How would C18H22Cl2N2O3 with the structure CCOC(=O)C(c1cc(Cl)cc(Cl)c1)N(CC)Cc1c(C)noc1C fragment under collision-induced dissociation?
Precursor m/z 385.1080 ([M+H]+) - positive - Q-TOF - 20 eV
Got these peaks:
m/z 276.055 = 21 [C12H16Cl2NO2+]; 110.061 = 100 [C6H8NO+]; 68.050 = 7 [C4H6N+].
Ion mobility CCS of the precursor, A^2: 188.2
